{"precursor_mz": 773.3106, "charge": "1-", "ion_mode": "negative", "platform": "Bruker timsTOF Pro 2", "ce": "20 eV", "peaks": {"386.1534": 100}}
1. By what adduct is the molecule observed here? [2M-H]-
2. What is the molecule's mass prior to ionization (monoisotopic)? 387.1583
3. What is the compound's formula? C23H21N3O3
